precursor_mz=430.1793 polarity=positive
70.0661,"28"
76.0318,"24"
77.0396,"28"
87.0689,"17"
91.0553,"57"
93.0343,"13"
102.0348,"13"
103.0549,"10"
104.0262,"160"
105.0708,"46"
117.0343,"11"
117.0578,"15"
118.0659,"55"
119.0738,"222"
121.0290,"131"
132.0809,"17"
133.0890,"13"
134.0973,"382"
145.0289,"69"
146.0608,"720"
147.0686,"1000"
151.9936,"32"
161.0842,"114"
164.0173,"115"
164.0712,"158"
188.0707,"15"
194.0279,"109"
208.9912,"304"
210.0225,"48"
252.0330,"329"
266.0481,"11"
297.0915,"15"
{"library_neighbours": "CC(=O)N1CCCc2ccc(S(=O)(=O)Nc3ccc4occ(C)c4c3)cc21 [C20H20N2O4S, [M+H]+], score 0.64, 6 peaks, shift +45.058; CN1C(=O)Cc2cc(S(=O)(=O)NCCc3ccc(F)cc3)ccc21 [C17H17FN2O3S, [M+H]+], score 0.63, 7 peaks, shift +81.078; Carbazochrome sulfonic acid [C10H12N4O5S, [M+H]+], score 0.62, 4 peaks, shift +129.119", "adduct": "[M+H]+", "candidate_formulas": "C22H27N3O4S (-0.5 ppm), C10H27F4N9OS2 (+1.0 ppm), C11H27ClF3N7O5 (+1.4 ppm), C21H26F3NO5 (-10.0 ppm); 149 CHNOPSFCl formulas within 10 ppm", "formula": "C22H27N3O4S", "diagnostic_ions": "91.0553 = benzyl/tropylium", "smiles": "CN1CCN(C(=O)c2ccc(S(=O)(=O)CC(=O)N(C)C)cc2)C(c2ccccc2)C1", "instrument": "Bruker timsTOF Pro 2", "collision_energy": "60 eV", "ccs": "202.8"}
